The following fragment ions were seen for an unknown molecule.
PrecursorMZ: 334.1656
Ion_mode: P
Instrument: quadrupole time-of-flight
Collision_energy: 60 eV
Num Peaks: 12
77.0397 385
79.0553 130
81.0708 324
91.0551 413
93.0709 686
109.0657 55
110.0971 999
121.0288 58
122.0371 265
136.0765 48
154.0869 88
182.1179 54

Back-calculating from [M+H]+, 334.1656 - 1.0073 yields a neutral mass of 333.1583 Da.
Got 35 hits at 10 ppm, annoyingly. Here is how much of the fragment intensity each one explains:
C11H23N7O3S 0.0 ppm, 100%
C18H23NO5 +2.1 ppm, 100%
C12H24N5O4P +5.2 ppm, 100%
C16H20FN5O2 -5.3 ppm, 100%
C11H20FN7O4 +6.7 ppm, 100%
Tied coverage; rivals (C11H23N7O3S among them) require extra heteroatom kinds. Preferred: C18H23NO5, +2.1 ppm, RDBE 8.
The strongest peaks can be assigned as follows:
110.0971 C7H12N+, loss of C11H12O5
93.0709 C7H9+, loss of C11H15NO5
91.0551 C7H7+, loss of C11H17NO5
81.0708 C6H9+, loss of C12H15NO5
77.0397 C6H5+, loss of C12H19NO5; phenyl
Record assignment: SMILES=C1N(C(=O)CCOc2ccccc2OC)CC2CCCC12C(=O)O; formula=C18H23NO5
